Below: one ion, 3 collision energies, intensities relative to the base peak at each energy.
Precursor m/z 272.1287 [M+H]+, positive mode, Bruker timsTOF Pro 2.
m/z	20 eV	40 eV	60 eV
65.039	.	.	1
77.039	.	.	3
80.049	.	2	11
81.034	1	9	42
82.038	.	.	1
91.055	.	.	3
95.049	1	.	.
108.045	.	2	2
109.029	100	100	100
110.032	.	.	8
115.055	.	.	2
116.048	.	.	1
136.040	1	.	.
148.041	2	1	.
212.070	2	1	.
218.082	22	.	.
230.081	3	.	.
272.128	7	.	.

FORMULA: C16H17NO3
SMILES: Cc1cc(C(=O)Nc2ccccc2OCC2CC2)co1
NAME: N-[2-(cyclopropylmethoxy)phenyl]-5-methylfuran-3-carboxamide
